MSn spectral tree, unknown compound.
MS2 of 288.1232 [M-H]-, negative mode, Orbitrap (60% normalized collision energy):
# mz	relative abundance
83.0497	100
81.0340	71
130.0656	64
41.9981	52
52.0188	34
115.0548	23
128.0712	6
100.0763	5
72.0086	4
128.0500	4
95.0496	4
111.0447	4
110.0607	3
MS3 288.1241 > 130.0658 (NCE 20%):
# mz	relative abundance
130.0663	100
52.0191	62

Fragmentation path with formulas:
C16H18NO4- -(C7H10O4)-> C9H8N-
Formula: C16H19NO4
Smiles: O=C(NC1(C(=O)O)CCc2ccccc21)C1CCCCO1
